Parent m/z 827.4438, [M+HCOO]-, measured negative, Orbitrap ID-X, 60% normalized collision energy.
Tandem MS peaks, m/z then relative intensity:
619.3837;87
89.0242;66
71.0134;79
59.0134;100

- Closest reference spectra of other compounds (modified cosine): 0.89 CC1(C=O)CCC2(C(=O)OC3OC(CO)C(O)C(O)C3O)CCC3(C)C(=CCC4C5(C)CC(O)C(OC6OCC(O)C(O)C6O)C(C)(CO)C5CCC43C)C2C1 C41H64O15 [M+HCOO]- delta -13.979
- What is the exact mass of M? 782.4453
- Formula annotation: C41H66O14
- Classify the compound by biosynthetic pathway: Terpenoids > Triterpenoids
- 2D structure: CC1(C)CCC2(C(=O)OC3OC(CO)C(O)C(O)C3O)CCC3(C)C(=CCC4C5(C)CC(O)C(OC6OCC(O)C(O)C6O)C(C)(CO)C5CCC43C)C2C1
- Record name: 3-Ara-28-Glc-Bayogenin
- Typical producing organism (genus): Medicago
